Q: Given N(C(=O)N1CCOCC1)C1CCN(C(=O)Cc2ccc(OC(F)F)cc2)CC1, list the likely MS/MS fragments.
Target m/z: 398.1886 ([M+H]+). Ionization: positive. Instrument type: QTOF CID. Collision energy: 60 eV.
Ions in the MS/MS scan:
70.030 <4> (C3H4NO+); 70.067 <4> (C4H8N+); 77.040 <6>; 84.082 <22> (C5H10N+); 88.077 <51> (C4H10NO+); 107.050 <100>; 114.056 <12> (C5H8NO2+); 127.087 <13> (C6H11N2O+); 157.047 <44> (C8H7F2O+)
CCS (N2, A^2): 195.0
